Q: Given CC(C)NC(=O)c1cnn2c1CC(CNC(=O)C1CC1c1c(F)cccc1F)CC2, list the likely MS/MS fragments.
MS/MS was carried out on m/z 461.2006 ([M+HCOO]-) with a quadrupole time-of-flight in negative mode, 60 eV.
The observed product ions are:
# major
133.046, 133.077, 176.052, 218.129
# moderate
131.064, 131.068, 133.074, 147.051, 150.105, 218.135
# minor
117.046, 131.058
CCS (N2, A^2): 210.4
